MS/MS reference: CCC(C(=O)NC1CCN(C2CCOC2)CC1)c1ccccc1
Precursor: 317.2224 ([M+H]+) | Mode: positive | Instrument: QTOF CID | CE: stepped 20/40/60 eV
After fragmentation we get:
DOMINANT, above 30% of base peak:
91.0545 154.1231 317.2230
INTERMEDIATE, 5-30%:
83.0731 119.0859
MINOR, below 5%:
82.0655 84.0805 126.0916
